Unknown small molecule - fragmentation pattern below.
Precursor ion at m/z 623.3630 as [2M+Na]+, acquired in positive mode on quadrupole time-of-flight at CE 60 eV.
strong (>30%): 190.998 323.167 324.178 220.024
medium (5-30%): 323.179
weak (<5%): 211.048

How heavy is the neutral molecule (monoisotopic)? 300.1871. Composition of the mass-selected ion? C30H56N4NaO4S2+. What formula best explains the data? C15H28N2O2S. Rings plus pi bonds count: 3. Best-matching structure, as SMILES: CC(C)C1OCCCC1CNC(=O)N1CCCSCC1. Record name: N-{[2-(propan-2-yl)oxan-3-yl]methyl}-1,4-thiazepane-4-carboxamide.
